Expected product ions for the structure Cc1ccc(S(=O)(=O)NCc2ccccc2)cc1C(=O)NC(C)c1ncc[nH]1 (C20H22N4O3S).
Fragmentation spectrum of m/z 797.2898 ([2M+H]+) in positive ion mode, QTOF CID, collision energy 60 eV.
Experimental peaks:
91.053 <2.3> 91.056 <5.9> 95.061 <100.0> 185.108 <5.4>
Ion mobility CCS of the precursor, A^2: 261.8
